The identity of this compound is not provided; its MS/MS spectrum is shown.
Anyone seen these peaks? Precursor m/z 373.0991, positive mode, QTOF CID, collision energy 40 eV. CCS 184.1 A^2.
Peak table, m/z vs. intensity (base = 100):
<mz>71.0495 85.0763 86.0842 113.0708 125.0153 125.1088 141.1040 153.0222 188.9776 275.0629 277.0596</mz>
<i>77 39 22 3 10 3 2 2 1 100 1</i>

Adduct [M+H]+ -> M = 373.0991 - 1.0073 = 372.0918 Da
Of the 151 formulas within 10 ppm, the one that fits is C16H21ClN2O4S (+2.1 ppm, RDBE 7).
Diagnostic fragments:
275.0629 C11H16ClN2O2S+, loss of C5H6O2
125.0153 C7H6Cl+, loss of C9H16N2O4S; chlorobenzyl
86.0842 C4H10N2+, loss of C12H12ClO4S
85.0763 C4H9N2+, loss of C12H13ClO4S
71.0495 C4H7O+, loss of C12H15ClN2O3S
Correct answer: Cc1ccc(Cl)cc1S(=O)(=O)N1CCN(C(=O)C2CCCO2)CC1 with formula C16H21ClN2O4S
